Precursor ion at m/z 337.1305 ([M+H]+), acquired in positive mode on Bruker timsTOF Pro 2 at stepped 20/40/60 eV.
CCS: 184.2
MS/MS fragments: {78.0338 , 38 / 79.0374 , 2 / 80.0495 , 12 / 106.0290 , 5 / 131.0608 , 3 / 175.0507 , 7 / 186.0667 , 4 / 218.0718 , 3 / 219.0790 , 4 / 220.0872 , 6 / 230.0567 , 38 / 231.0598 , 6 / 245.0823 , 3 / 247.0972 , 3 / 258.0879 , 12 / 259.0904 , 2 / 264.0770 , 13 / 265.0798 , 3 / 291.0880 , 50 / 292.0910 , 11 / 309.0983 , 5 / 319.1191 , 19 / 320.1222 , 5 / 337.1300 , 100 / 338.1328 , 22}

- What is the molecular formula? C18H16N4O3
- Tentative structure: CCOC(=O)c1ccc(-n2ccnc2)c(NC(=O)c2ccccn2)c1
